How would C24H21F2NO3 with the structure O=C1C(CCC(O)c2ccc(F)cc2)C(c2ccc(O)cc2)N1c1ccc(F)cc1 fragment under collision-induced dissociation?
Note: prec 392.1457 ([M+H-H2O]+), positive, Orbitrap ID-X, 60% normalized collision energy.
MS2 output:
(55.0176 139) = C3H3O+; (105.0697 999) = C8H9+; (107.0490 566) = C7H7O+; (115.0540 264) = C9H7+; (133.0647 986) = C9H9O+; (135.0604 684) = C9H8F+; (201.0714 287) = C13H10FO+
